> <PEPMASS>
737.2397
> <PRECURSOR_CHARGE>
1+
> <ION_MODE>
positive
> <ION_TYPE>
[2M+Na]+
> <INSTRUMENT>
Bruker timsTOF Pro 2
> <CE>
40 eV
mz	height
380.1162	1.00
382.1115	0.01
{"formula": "C17H19N5O2S"}
